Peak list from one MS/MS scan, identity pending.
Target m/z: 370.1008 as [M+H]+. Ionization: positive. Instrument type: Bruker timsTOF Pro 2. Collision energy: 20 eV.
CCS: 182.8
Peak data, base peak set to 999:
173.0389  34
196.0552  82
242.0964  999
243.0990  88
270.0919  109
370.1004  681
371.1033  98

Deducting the [M+H]+ adduct from the precursor gives 370.1008 - 1.0073 = 369.0935 Da.
Accurate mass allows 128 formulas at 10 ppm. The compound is C14H19N5O3S2 (+1.6 ppm, 8 rings plus double bonds).
Assign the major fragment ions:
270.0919 C11H16N3O3S+, loss of C3H4N2S
242.0964 C10H16N3O2S+, loss of C4H4N2OS
196.0552 C8H10N3OS+, loss of C6H10N2O2S
Give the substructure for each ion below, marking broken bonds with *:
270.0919 *C(=O)C1CCCN1S(=O)(=O)c1cn(CC)c(C)n1
242.0964 *C1CCCN1S(=O)(=O)c1cn(CC)c(C)n1
196.0552 *N1CCCC1C(=O)Nc1nccs1
Final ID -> CCn1cc(S(=O)(=O)N2CCCC2C(=O)Nc2nccs2)nc1C | C14H19N5O3S2
Heads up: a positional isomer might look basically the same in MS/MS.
